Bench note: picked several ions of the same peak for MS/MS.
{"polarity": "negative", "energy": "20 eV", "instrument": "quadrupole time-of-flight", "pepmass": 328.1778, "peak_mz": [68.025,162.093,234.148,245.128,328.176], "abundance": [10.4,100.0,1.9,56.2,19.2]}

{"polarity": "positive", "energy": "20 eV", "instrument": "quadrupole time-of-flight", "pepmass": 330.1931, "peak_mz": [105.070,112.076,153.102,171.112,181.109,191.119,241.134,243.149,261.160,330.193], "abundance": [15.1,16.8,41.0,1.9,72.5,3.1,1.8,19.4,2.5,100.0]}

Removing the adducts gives 329.1851 from 328.1778 as [M-H]-, 329.1858 from 330.1931 as [M+H]+.
1. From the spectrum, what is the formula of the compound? C17H23N5O2
2. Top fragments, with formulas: from the [M-H]- precursor, 245.128 C14H17N2O2-, 162.093 C10H12NO-, 68.025 C2H2N3-
3. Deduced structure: Cc1cccc(CNC(=O)CN2CCC(O)(Cn3ccnn3)C2)c1
